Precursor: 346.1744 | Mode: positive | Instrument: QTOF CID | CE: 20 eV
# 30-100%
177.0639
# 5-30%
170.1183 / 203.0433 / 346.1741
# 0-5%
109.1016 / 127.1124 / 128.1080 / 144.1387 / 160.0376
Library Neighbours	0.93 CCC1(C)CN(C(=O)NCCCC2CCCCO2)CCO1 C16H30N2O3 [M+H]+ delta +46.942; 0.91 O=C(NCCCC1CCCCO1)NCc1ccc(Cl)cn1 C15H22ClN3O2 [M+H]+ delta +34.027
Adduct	[M+H]+
Candidate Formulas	C16H22F3N3O2 (+2.1 ppm), C15H27ClF3NO2 (-3.2 ppm), C10H25ClFN7O3 (-5.9 ppm), C13H23N5O6 (+6.6 ppm), C11H23N9O2S (-7.0 ppm); 48 CHNOPSFCl formulas within 10 ppm
Formula	C16H22F3N3O2
Precursor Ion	C16H23F3N3O2+
Fragments	203.0433 C8H6F3N2O+, 177.0639 C7H8F3N2+, 170.1183 C9H16NO2+, 144.1387 C8H18NO+, 127.1124 C8H15O+
Groups	urea, pyridine, trifluoromethyl
Smiles	CC1(C)CC(CNC(=O)NCc2cccc(C(F)(F)F)n2)CCO1
